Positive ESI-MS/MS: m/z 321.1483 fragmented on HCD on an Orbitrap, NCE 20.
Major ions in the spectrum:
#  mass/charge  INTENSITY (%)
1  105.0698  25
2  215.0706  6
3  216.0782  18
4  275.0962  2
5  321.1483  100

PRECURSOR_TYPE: [M+H]+
Calc. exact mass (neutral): 320.1412
Formulas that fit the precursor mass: C21H20O3 (-0.7 ppm), C16H21ClN4O (+2.0 ppm), C15H21N4O2P (+2.5 ppm), C14H26ClN2O2P (-3.2 ppm); 22 CHNOPSFCl formulas within 5 ppm
Molecular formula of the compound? C21H20O3
Translate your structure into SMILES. Cc1cccc(COc2cc(C)cc3oc(=O)c4c(c23)CCC4)c1
